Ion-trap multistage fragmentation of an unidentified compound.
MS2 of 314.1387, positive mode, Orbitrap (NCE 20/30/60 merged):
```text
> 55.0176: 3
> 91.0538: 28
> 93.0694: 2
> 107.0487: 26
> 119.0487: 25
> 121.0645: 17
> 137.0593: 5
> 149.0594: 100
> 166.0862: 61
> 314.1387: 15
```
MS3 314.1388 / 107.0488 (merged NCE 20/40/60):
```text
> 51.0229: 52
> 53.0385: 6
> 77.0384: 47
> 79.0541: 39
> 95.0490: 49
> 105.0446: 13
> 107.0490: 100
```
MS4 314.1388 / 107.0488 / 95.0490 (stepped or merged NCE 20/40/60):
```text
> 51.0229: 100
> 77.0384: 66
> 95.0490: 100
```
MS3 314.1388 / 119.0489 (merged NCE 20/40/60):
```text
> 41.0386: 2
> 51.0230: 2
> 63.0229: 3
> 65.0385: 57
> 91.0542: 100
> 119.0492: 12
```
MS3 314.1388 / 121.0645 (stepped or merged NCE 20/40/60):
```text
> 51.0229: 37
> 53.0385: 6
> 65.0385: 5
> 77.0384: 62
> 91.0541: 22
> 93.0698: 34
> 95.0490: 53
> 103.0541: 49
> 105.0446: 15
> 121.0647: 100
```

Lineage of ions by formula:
C18H20NO4+, minus C11H13NO3 gives C7H7O+, minus C gives C6H7O+
C18H20NO4+, minus C10H13NO3 gives C8H7O+
C18H20NO4+, minus C10H11NO3 gives C8H9O+
1. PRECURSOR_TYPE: [M+H]+
2. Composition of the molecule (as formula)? C18H19NO4
3. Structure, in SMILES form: O=C(NCCc1ccc2c(c1)OCO2)c1ccccc1CCO
